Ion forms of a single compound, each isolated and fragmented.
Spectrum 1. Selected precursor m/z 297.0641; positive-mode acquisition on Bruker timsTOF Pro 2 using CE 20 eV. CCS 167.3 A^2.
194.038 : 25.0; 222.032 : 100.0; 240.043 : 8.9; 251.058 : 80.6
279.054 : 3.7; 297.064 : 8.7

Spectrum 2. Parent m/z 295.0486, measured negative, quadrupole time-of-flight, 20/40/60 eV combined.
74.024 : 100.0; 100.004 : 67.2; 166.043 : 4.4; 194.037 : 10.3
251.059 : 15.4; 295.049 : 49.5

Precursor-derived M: 296.0568 from 297.0641 as [M+H]+; 296.0559 from 295.0486 as [M-H]-.
FORMULA: C13H13ClN2O4
FRAGMENTS: from the [M+H]+ precursor, 279.054 C13H12ClN2O3+; 251.058 C12H12ClN2O2+; 222.032 C11H9ClNO2+; 194.038 C10H9ClNO+
SMILES: O=C(O)CNC(=O)C1CCN(c2cccc(Cl)c2)C1=O
